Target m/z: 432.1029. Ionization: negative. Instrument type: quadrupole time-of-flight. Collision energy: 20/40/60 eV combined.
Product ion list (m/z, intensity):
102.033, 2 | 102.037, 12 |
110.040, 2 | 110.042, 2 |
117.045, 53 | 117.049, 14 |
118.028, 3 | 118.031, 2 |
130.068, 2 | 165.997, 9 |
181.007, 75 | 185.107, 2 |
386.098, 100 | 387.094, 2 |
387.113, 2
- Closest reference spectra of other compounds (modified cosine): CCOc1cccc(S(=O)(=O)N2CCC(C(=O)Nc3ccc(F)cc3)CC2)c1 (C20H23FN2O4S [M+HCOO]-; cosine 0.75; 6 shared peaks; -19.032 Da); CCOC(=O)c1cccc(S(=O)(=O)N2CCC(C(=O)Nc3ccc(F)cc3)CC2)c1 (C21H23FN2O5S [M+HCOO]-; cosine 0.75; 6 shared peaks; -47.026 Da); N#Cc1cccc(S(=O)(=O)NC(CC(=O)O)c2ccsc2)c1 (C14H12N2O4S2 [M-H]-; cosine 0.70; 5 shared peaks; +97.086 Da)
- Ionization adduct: [M+HCOO]-
- Suggest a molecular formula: C19H18FN3O3S
- Write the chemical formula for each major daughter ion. 386.098 C19H17FN3O3S-, 181.007 C7H5N2O2S-
- Groups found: amide, nitrile, sulfonamide, benzene ring, piperidine, aryl fluoride
- Report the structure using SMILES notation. N#Cc1ccc(S(=O)(=O)N2CCC(C(=O)Nc3ccc(F)cc3)CC2)cc1
